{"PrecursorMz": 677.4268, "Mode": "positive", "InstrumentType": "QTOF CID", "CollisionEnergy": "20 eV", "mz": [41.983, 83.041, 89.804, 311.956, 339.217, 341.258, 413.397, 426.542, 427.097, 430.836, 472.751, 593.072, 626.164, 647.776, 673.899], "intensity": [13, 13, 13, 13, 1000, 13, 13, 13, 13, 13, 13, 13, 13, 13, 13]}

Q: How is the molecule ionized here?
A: [2M+H]+
Q: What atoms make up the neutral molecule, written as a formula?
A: C20H26N4O
Q: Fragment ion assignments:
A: 339.217 C20H27N4O+
Q: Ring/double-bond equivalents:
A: 10
